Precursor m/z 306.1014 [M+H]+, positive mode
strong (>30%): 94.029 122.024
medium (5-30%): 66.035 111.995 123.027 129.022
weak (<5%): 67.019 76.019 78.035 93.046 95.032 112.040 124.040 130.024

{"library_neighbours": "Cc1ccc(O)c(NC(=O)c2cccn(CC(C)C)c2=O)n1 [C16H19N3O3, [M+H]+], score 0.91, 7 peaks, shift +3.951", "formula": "C15H16ClN3O2", "fragments": "129.022 C5H6ClN2+; 122.024 C6H4NO2+; 111.995 C5H3ClN+; 94.029 C5H4NO+; 66.035 C4H4N+", "smiles": "C(C)(C)COc1ncccc1C(=O)Nc1ncccc1Cl", "instrument": "Bruker timsTOF Pro 2", "collision_energy": "60 eV", "ccs": "166.6"}
